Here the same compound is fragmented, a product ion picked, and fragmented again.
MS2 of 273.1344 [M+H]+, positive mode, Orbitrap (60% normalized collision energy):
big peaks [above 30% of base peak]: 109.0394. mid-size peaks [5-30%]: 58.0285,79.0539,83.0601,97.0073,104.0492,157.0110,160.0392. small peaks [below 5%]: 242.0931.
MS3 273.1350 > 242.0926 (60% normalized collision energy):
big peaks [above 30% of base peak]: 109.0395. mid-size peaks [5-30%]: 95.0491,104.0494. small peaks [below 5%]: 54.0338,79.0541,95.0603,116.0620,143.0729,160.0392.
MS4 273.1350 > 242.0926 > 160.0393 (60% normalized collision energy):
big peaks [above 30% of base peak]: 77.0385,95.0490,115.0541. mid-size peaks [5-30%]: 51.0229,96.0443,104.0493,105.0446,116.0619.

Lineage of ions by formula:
C14H17N4O2+ -(CH5N)-> C13H12N3O2+ -(C4H6N2)-> C9H6NO2+
1. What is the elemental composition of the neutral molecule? C14H16N4O2
2. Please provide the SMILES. CNC(=O)c1ccc(C)c(NC(=O)c2ccnn2C)c1
3. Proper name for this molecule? 1-methyl-N-[2-methyl-5-(methylcarbamoyl)phenyl]-1H-pyrazole-5-carboxamide
